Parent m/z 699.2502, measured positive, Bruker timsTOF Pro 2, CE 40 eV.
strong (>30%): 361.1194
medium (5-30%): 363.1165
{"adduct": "[2M+Na]+", "formula": "C16H22N2O4S"}
